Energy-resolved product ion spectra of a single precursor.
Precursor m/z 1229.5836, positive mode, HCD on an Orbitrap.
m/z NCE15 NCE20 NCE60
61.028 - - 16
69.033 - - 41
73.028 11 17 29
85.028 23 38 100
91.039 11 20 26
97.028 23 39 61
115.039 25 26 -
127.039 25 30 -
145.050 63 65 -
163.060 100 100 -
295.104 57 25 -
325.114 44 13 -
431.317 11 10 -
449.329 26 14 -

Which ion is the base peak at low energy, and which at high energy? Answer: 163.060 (C6H11O5+) and 85.028 (C4H5O2+), respectively.
adduct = [M+H]+
formula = C56H92O29
smiles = CC1CCC2(OC1)OC1C(O)C3C4CCC5CC(OC6OC(CO)C(OC7OC(CO)C(O)C(OC8OCC(O)C(O)C8O)C7OC7OC(CO)C(O)C(OC8OC(CO)C(O)C(O)C8O)C7O)C(O)C6O)C(O)CC5(C)C4CCC3(C)C1C2C
name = Digitonin
main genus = Digitalis
